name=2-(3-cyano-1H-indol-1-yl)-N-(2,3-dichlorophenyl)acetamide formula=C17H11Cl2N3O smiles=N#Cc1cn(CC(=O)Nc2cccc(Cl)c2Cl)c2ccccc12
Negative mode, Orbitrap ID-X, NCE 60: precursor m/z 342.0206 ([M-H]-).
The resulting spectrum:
141.045[100.0]  153.045[60.4]  159.972[14.3]  155.061[9.1]  181.040[7.3]  154.053[4.3]  144.045[3.4]  151.990[3.2]  149.974[2.2]
